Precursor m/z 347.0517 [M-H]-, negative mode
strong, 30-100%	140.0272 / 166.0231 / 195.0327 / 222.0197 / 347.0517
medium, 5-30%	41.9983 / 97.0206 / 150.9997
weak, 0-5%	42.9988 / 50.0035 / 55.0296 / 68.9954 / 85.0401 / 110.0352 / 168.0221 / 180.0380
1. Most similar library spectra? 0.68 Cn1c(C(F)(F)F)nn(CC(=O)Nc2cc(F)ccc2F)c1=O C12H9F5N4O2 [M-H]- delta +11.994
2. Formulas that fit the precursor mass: C13H14F2N2O5S (-0.5 ppm), C12H16ClF3O6 (+0.6 ppm), C15H12N2O8 (-1.1 ppm), C13H12ClF3N4O2 (-3.2 ppm), C11H11ClF6N4 (+3.8 ppm); 62 CHNOPSFCl formulas within 5 ppm
3. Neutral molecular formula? C13H12ClF3N4O2
4. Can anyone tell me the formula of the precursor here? C13H11ClF3N4O2-
5. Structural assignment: C(F)(F)(F)c1nn(CC(=O)Nc2ccc(C)c(Cl)c2)c(=O)n1C
6. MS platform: Orbitrap ID-X, MSn scans merged into one pseudo-MS2
7. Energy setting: NCE 20/30/40/60 merged
